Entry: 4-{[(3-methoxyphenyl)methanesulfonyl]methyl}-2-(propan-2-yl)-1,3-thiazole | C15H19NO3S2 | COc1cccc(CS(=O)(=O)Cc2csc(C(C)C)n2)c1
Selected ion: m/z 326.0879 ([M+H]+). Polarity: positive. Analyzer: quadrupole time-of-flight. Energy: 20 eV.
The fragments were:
strong (>30%): 326.0883 140.0535 121.0651
medium (5-30%): 262.1263 261.1191 192.0611
weak (<5%): 230.0999 91.0550
